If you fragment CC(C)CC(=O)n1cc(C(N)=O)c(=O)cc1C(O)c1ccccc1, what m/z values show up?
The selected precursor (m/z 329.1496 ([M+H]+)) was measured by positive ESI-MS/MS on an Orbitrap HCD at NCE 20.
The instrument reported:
s (30-100%): m/z 245.0920 227.0815
m (5-30%): m/z 228.0656 210.0553
